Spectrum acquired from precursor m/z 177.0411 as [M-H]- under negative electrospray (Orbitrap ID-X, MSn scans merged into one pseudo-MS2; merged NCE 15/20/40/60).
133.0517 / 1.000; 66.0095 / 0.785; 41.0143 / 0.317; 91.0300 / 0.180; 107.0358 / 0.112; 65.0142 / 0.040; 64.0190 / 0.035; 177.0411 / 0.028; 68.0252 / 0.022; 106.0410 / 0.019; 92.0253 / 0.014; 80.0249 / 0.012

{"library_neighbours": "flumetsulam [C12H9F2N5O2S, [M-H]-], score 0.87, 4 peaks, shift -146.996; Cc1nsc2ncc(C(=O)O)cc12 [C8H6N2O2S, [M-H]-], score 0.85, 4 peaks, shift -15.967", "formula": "C7H6N4O2", "precursor_ion": "C7H5N4O2-", "neutral_losses": "CO2 (carbon dioxide) to 133.0517", "smiles": "Cc1nc2ncnn2cc1C(=O)O"}
